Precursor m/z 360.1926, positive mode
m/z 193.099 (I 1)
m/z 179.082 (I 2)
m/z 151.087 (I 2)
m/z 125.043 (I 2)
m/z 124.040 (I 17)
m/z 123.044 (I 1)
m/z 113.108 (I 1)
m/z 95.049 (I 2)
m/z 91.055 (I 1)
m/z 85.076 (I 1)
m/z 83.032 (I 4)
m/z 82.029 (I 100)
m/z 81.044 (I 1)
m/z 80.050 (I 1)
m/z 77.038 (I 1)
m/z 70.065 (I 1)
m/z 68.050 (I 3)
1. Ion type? [M+H]+
2. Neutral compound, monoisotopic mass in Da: 359.1845
3. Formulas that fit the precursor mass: C16H26FN3O5 (-0.9 ppm), C11H27ClFN7O3 (+1.5 ppm), C19H25N3O4 (+2.3 ppm), C17H30NO5P (-2.3 ppm); 49 CHNOPSFCl formulas within 10 ppm
4. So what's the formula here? C19H25N3O4
5. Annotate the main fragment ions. 124.040 C6H6NO2+; 82.029 C4H4NO+
6. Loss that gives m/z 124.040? C13H20N2O2
7. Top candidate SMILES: c1(OCCN2CCN(C(=O)c3c(C)noc3C)CC2)ccc(OC)cc1
8. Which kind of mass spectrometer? Bruker timsTOF Pro 2
9. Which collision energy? 60 eV
10. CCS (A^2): 195.8
